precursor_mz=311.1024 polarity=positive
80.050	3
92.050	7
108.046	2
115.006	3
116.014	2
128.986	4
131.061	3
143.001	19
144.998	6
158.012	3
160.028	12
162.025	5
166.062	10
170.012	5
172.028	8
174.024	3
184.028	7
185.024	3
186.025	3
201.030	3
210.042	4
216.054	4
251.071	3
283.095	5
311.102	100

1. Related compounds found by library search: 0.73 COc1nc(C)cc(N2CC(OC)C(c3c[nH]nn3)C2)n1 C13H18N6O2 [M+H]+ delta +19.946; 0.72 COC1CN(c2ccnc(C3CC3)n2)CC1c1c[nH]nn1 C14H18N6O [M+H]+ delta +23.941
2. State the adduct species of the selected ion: [M+H]+
3. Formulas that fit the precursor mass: C7H18ClF3N6S (-1.0 ppm), C9H18N4O6S (+1.3 ppm), C12H15ClN6O2 (+2.0 ppm), C15H13F3N2O2 (+7.1 ppm), C17H14F4O (-9.5 ppm); 61 CHNOPSFCl formulas within 10 ppm
4. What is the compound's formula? C12H15ClN6O2
5. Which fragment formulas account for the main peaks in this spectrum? 184.028 C7H7ClN3O+, 172.028 C6H7ClN3O+, 166.062 C7H8N3O2+, 160.028 C5H7ClN3O+, 143.001 C5H4ClN2O+
6. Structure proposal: n1n[nH]cc1C1CN(c2nc(OC)ncc2Cl)CC1OC
7. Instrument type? Bruker timsTOF Pro 2
8. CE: stepped 20/40/60 eV
9. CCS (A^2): 167.8
